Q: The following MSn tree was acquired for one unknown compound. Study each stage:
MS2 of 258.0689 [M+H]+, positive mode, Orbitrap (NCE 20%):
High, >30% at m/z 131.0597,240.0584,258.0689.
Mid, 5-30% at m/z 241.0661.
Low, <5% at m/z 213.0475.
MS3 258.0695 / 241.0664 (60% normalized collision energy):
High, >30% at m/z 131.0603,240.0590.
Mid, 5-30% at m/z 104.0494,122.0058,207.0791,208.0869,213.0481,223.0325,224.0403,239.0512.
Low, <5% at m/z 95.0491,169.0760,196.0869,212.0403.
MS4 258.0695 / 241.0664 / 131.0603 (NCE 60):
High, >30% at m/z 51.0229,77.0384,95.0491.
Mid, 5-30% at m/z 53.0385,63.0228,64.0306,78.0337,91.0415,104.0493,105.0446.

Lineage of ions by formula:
C13H12N3OS+, minus HO gives C13H11N3S+, minus C5H4NS gives C8H7N2+
- Which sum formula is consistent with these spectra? C13H11N3OS
- Resolved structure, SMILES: s1cccc1C(Cc1nc2ccccc2[nH]1)=NO
